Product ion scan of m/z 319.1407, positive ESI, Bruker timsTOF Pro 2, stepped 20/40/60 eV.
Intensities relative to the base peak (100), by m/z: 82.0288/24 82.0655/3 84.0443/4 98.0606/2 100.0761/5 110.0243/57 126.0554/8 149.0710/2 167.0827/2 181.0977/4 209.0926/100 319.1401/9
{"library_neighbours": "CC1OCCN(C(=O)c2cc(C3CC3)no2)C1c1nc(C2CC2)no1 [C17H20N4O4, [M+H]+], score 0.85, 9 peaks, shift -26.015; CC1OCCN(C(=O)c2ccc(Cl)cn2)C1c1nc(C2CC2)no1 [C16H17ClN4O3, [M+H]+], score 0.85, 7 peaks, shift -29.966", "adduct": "[M+H]+", "candidate_formulas": "C9H24Cl2N6O2 (-1.1 ppm), C15H18N4O4 (+1.9 ppm), C11H25F2N2O2PS (-2.6 ppm), C9H19N8O3P (+5.2 ppm), C15H18F4N2O (-6.6 ppm); 43 CHNOPSFCl formulas within 10 ppm", "formula": "C15H18N4O4", "precursor_ion": "C15H19N4O4+", "fragments": "209.0926 C10H13N2O3+, 181.0977 C9H13N2O2+, 126.0554 C6H8NO2+, 110.0243 C5H4NO2+, 100.0761 C5H10NO+, 84.0443 C4H6NO+, 82.0288 C4H4NO+", "smiles": "Cc1cc(C(=O)N2CCOC(C)C2c2nc(C3CC3)no2)on1"}
